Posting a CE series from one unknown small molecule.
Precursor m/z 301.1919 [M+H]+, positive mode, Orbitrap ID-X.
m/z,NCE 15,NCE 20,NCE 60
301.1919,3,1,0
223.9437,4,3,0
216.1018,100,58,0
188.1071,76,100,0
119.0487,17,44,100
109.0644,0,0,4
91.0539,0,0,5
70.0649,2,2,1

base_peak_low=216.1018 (C13H14NO2+); base_peak_high=119.0487 (C8H7O+)
Main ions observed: 216.1018 C13H14NO2+; 188.1071 C12H14NO+; 119.0487 C8H7O+
Empirical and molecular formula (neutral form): C18H24N2O2
SMILES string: Cc1ccc(C(=O)N2CCCC2C(=O)NC2CCCC2)cc1
